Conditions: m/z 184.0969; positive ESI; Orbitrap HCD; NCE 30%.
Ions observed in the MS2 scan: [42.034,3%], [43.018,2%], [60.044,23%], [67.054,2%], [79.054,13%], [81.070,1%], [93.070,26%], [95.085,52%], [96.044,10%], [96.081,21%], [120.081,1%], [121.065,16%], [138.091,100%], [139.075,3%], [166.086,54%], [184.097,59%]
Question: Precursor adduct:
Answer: [M+H]+
Question: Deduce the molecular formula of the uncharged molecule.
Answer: C9H13NO3
Question: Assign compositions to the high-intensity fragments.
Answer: 166.086 C9H12NO2+, 138.091 C8H12NO+, 95.085 C7H11+
Question: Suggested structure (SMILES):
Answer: O=C1CC2CCC(C(=O)O)CC2N1
